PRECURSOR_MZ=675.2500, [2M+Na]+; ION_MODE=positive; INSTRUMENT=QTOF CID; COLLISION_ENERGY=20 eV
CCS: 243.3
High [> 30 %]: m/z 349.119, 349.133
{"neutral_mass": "326.1300", "formula": "C15H22N2O4S", "fragments": "349.119 C15H22N2NaO4S+", "rdbe": "6"}
